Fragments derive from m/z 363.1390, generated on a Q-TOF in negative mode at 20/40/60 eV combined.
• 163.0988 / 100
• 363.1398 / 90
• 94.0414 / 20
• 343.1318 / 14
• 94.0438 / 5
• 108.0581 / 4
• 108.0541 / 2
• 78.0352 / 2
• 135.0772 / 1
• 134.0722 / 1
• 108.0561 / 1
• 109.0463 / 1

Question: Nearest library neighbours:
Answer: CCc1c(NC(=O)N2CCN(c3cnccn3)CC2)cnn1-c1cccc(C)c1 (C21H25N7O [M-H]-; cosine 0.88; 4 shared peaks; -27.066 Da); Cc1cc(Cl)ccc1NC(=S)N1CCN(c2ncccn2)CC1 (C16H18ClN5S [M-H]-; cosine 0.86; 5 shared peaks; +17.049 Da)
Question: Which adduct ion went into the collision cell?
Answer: [M-H]-
Question: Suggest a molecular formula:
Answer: C16H18F2N6O2
Question: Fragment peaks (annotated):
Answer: 343.1318 C16H16FN6O2-, 163.0988 C8H11N4-, 94.0414 C4H4N3-
Question: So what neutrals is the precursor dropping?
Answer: FH (hydrogen fluoride) to 343.1318
Question: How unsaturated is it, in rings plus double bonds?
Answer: 10
Question: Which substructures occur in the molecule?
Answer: urea, pyridine, piperazine, pyrimidine
Question: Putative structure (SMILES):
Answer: O=C(Nc1cccnc1OCC(F)F)N1CCN(c2ncccn2)CC1
Question: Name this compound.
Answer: N-[2-(2,2-difluoroethoxy)pyridin-3-yl]-4-(pyrimidin-2-yl)piperazine-1-carboxamide
